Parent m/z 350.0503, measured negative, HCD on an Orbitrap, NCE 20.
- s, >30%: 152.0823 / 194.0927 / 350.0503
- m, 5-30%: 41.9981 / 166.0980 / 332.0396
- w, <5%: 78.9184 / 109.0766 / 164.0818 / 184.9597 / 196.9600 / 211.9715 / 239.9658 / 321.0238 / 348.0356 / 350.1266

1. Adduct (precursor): [M-H]-
2. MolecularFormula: C15H18BrN3O2
3. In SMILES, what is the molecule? CCCc1cc(C(=O)NCC(O)c2cccc(Br)c2)n[nH]1
